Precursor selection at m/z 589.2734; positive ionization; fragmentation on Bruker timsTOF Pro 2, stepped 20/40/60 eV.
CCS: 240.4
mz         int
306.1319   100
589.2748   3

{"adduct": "[2M+Na]+", "neutral_mass": "283.1420", "formula": "C14H21NO5", "precursor_ion": "C28H42N2NaO10+", "fragments": "306.1319 C14H21NNaO5+"}
